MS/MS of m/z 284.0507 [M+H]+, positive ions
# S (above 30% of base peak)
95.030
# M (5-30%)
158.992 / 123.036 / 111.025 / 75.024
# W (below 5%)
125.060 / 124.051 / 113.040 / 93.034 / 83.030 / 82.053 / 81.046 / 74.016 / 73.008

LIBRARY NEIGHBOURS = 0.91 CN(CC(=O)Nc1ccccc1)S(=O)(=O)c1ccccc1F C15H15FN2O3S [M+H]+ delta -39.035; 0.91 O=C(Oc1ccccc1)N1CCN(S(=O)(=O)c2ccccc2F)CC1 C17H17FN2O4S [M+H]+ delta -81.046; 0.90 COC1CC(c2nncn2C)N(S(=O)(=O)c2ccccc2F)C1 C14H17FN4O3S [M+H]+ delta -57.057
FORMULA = C11H10FN3O3S
PRECURSOR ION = C11H11FN3O3S+
FRAGMENTS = 158.992 C6H4FO2S+, 95.030 C6H4F+, 82.053 C4H6N2+
SMILES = O=S(=O)(Nc1nnc(C2CC2)o1)c1ccccc1F
INSTRUMENT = Bruker timsTOF Pro 2
COLLISION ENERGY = 40 eV
